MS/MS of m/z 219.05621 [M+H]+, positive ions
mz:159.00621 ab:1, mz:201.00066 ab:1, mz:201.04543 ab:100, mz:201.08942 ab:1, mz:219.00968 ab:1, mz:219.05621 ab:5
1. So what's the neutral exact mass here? 218.0492
2. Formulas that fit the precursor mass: C11H7FN2O2 (-1.0 ppm), C6H8ClFN6 (+2.9 ppm), C12H11O2P (-3.4 ppm), C13H11ClO (-4.2 ppm), C14H6N2O (+4.2 ppm); 6 CHNOPSFCl formulas within 5 ppm
3. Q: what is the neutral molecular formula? C11H7FN2O2
4. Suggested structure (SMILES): O=C(O)c1c(F)cccc1-c1ncccn1
5. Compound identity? 2-fluoro-6-(pyrimidin-2-yl)benzoic acid
6. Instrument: Orbitrap ID-X
7. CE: NCE 15
